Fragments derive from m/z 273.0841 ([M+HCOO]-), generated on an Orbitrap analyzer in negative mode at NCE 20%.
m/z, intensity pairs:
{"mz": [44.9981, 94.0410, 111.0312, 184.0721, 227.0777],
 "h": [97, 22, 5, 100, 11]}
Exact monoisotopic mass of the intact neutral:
228.0859
Formula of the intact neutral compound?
C8H12N4O4
MS2 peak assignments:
227.0777 C8H11N4O4-; 184.0721 C7H10N3O3-; 94.0410 C4H4N3-
Neutral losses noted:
CH2O2 (formic acid from the adduct) to 227.0777
In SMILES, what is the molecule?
Nc1ncn(C2CC(O)C(CO)O2)c(=O)n1
Proposed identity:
Decitabine
